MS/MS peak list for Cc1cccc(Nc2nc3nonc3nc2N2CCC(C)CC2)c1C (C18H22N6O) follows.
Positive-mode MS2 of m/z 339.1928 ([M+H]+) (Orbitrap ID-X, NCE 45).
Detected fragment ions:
Mid-size peaks: 339.1925 [C18H23N6O+]	125.1068	141.1017	242.1035 [C12H12N5O+]	56.0492 [C3H6N+]	227.0801 [C11H9N5O+]	252.1238	55.0539 [C4H7+]	171.0914	208.1192	307.1665 [C17H19N6+]	238.1083	150.1019	225.1127	172.0868
Big peaks: 98.0960 [C6H12N+]
